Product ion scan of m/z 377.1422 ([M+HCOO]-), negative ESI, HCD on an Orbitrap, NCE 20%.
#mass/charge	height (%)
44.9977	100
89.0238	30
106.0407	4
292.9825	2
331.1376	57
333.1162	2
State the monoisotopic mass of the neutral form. 332.1449. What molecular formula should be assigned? C17H18F2N4O. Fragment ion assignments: 331.1376 C17H17F2N4O-; 106.0407 C5H4N3-. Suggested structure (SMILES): c1n[nH]c2c1C(C(=O)N1CCC(c3cccc(F)c3F)CC1)NC2.
